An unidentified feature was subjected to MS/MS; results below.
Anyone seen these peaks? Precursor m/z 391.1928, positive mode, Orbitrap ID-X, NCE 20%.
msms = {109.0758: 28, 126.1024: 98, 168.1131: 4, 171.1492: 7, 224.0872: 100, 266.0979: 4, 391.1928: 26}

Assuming [M+H]+, what neutral mass results? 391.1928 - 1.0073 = 390.1855 Da.
5 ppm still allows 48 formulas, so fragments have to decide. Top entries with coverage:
C23H23FN4O -0.2 ppm, 100%
C13H21F3N10O +0.9 ppm, 100%
C14H26N6O7 -2.0 ppm, 100%
Fragment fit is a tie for C23H23FN4O and C14H26N6O7. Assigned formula C23H23FN4O (-0.2 ppm, RDBE 14).
Candidate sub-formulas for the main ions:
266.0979 C17H13FNO+, loss of C6H11N3
224.0872 C15H11FN+, loss of C8H13N3O
168.1131 C8H14N3O+, loss of C15H10FN
126.1024 C6H12N3+, loss of C17H12FNO
109.0758 C6H9N2+, loss of C17H15FN2O
Which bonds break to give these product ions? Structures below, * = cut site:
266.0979 *C(=O)CCc1c(-c2ccccc2)[nH]c2ccc(F)cc12
224.0872 *Cc1c(-c2ccccc2)[nH]c2ccc(F)cc12
168.1131 *CC(=O)NCCc1cnn(C)c1
126.1024 *NCCc1cnn(C)c1
With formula C23H23FN4O, the structure that explains the spectrum is Cn1cc(CCNC(=O)CCc2c(-c3ccccc3)[nH]c3ccc(F)cc23)cn1.
